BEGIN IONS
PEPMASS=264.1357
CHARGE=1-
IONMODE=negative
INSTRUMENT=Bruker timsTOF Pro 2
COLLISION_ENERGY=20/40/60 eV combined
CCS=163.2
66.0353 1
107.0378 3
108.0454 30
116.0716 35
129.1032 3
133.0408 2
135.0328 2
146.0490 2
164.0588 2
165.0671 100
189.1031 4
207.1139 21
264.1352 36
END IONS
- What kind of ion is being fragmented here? [M-H]-
- Chemical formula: C13H19N3O3
- Write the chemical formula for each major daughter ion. 207.1139 C11H15N2O2-; 189.1031 C11H13N2O-; 165.0671 C8H9N2O2-; 108.0454 C6H6NO-; 107.0378 C6H5NO-
- 2D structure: CCCN(CC(=O)NC)C(=O)c1ccc(C)[nH]c1=O
